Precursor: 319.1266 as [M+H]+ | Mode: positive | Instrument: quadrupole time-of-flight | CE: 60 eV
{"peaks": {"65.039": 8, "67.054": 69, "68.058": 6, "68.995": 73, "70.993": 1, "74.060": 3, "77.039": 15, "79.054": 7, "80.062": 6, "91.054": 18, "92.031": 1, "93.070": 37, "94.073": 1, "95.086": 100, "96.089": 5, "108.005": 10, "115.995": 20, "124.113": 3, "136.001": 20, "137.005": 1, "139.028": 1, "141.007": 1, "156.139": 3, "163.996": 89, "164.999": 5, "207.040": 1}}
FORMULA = C14H17F3N2O3
SMILES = O=C(c1conc1C(F)(F)F)N1CCOC2(CCCCC2)C1
